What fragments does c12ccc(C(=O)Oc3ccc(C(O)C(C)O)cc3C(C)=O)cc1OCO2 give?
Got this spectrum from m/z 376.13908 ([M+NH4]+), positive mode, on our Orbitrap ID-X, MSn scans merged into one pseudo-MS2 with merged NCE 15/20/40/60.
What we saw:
LARGE, above 30% of base peak: 65.03854 [C5H5+] 149.02331 [C8H5O3+] 193.08616 [C11H13O3+] | MEDIUM, 5-30%: 43.01789 [C2H3O+] 121.02833 [C7H5O2+] 151.07549 [C9H11O2+] 341.10345 [C19H17O6+] | SMALL, below 5%: 105.06987 [C8H9+]
